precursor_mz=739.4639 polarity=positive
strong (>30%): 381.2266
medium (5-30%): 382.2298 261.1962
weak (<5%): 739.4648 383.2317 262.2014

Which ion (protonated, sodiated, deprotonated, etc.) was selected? [2M+Na]+. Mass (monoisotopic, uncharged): 358.2369. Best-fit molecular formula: C20H30N4O2. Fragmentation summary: 381.2266 C20H30N4NaO2+, 261.1962 C16H25N2O+. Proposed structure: CCc1nc(C2CCCN2CC(=O)NC2C3CC4CC(C3)CC2C4)no1. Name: N-(adamantan-2-yl)-2-[2-(5-ethyl-1,2,4-oxadiazol-3-yl)pyrrolidin-1-yl]acetamide. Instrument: Bruker timsTOF Pro 2. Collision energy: 20/40/60 eV combined. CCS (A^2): 271.9.
